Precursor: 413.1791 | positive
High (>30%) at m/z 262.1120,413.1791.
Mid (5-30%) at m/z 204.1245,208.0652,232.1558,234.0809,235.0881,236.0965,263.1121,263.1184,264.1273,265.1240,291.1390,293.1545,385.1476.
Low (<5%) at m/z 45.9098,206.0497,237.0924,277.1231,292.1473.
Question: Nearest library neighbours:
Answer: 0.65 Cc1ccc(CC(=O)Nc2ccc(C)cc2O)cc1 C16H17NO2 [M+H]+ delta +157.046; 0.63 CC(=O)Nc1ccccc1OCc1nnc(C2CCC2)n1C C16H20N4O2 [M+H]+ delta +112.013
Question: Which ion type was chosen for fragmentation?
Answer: [M+H]+
Question: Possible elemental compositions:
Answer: C24H26ClFN2O (+0.1 ppm), C17H28N6O2S2 (+0.7 ppm), C21H27ClF2N2O2 (-2.6 ppm), C22H31ClFO2P (-3.9 ppm); 71 CHNOPSFCl formulas within 5 ppm
Question: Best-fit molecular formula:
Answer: C17H28N6O2S2
Question: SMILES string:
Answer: CCCCS(=O)(=O)N1CCc2c(c(-c3nnc(SCC)n3CC)nn2C)C1
Question: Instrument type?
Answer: Orbitrap ID-X
Question: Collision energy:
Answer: stepped or merged NCE 20/45/60
